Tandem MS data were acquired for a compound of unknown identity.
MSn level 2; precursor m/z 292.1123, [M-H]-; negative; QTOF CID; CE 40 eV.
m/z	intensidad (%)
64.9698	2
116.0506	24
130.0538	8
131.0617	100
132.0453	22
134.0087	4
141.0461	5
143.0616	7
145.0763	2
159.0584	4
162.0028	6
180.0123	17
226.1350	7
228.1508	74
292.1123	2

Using [M-H]-, the arithmetic 292.1123 + 1.0073 gives 293.1196 Da for M.
With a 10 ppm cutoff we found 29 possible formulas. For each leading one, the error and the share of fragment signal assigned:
C14H19N3O2S -0.8 ppm, 96%
C9H14F3N7O -5.5 ppm, 56%
C14H16FN3O3 +6.8 ppm, 60%
C6H15F4N7O2 -9.4 ppm, 53%
m/z 162.0028: C8H4NOS- (C14H19N3O2S); unassigned (C14H16FN3O3).
Most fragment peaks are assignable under C14H19N3O2S, so it is kept (-0.8 ppm, RDBE 7).
With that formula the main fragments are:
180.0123 C8H6NO2S-, loss of C6H12N2
162.0028 C8H4NOS-, loss of C6H14N2O
159.0584 C6H11N2OS-, loss of C8H7NO
134.0087 C7H4NS-, loss of C7H14N2O2
116.0506 C8H6N-, loss of C6H12N2O2S
Parts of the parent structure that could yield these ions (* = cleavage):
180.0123 *S(=O)(=O)c1ccc(C#N)cc1C
116.0506 *c1ccc(C#N)cc1C
ID: Cc1cc(C#N)ccc1S(=O)(=O)NCC1CCCNC1  FORMULA: C14H19N3O2S
